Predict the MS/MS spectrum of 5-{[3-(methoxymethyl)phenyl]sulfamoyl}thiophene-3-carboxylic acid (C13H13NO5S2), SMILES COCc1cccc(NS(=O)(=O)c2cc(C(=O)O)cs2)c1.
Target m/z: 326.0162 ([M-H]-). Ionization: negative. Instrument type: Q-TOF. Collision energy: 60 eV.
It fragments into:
Dominant | 106.0661 [C7H8N-]; 136.0765 [C8H10NO-]
Intermediate | 103.0426 [C7H5N-]; 104.0503 [C7H6N-]; 105.0581 [C7H7N-]; 120.0449 [C7H6NO-]
Minor | 80.9804 [C4HS-]
Collision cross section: 170.7
